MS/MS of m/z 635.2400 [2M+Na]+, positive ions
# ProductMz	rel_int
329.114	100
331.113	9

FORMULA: C12H22N2O5S
INSTRUMENT: Bruker timsTOF Pro 2
COLLISION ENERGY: 20/40/60 eV combined
CCS: 244.3
